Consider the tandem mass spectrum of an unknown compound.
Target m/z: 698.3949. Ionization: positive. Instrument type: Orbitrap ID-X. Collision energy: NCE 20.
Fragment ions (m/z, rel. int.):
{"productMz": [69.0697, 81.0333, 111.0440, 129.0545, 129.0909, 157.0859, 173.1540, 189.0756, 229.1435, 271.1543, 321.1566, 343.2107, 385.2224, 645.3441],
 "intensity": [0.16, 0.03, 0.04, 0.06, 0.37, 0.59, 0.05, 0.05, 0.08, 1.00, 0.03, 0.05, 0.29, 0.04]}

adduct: [M+NH4]+
formula: C32H56O15
rdbe: 5
smiles: CCC(C)C(OC(C)=O)C(=O)OC(C(=O)OC(C(=O)OC(C(=O)OCC(O)C(O)C(O)C(O)CO)C(C)CC)C(C)CC)C(C)CC
